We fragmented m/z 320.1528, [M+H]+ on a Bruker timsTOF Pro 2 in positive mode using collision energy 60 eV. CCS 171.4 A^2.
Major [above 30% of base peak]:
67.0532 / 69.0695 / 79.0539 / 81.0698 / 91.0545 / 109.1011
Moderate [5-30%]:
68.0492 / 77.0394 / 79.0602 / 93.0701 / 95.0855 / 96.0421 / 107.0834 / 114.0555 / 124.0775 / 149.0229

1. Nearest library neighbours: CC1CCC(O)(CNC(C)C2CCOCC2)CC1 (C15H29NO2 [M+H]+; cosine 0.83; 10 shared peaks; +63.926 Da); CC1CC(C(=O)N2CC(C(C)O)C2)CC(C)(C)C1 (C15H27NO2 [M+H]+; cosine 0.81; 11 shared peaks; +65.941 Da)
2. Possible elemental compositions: C12H19F2N5O3 (-0.2 ppm), C14H25NO5S (+0.6 ppm), C13H26N3O2PS (-8.8 ppm); 34 CHNOPSFCl formulas within 10 ppm
3. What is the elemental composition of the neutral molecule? C14H25NO5S
4. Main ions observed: 109.1011 C8H13+; 81.0698 C6H9+; 69.0695 C5H9+
5. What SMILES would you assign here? COC1CS(=O)(=O)CC1NC(=O)C1CC(C)(C)OC1(C)C
